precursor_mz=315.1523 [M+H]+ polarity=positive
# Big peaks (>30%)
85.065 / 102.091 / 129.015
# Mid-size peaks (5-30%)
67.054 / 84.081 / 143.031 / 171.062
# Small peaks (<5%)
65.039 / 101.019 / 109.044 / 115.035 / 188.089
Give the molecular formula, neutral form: C15H20F2N2O3
Give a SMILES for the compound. CC(COc1ccc(F)cc1F)NC(=O)NCC1CCCO1
Instrument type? Bruker timsTOF Pro 2
Collision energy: 40 eV
CCS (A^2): 169.8
